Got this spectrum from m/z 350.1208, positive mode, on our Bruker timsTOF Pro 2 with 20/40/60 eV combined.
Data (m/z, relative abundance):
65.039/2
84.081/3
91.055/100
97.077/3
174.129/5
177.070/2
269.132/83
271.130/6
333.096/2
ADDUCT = [M+NH4]+
FRAGMENTS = 97.077 C5H9N2+, 91.055 C7H7+, 84.081 C5H10N+
DIAGNOSTIC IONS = 91.055 = benzyl/tropylium, 84.081 = tetrahydropyridinium (piperidine type)
FORMULA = C13H20N2O4S2
NAME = N-(1-phenylmethanesulfonylpiperidin-3-yl)methanesulfonamide
SMILES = CS(=O)(=O)NC1CCCN(S(=O)(=O)Cc2ccccc2)C1
